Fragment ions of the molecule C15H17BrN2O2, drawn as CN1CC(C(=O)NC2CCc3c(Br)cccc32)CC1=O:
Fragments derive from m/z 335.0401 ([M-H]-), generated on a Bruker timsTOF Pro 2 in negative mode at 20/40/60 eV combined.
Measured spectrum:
78.920 49 Br-
98.025 13 C4H4NO2-
124.039 4 C6H6NO2-
141.067 34 C6H9N2O2-
192.966 35 C9H6Br-
291.998 14 C13H11BrNO2-
335.040 100 C15H16BrN2O2-
